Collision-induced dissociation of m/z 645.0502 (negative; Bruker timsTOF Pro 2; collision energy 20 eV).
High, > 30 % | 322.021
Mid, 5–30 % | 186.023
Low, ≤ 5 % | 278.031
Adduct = [2M-H]-
Formula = C14H13NO4S2
Fragments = 322.021 C14H12NO4S2-
Name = 2-{[4-(methylsulfamoyl)phenyl]sulfanyl}benzoic acid
Smiles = CNS(=O)(=O)c1ccc(Sc2ccccc2C(=O)O)cc1
